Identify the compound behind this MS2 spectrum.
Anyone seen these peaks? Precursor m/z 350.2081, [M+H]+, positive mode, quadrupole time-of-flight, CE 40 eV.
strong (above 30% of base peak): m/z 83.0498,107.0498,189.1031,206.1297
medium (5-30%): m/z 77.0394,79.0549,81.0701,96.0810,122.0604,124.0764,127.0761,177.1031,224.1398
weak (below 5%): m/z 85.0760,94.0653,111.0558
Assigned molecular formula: C18H27N3O4
Which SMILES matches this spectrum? C1COCCC1CC(=O)NCC1CC(c2nc(C3CC3)no2)CC1O
